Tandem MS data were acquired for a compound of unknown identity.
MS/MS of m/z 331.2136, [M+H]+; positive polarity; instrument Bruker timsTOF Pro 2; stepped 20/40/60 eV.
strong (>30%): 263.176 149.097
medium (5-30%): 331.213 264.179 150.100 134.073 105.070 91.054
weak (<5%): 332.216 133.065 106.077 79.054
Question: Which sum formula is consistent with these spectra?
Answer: C18H26N4O2
Question: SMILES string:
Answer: COc1c(C)cc(CN(C)C(=O)NCCCn2ccnc2)cc1C
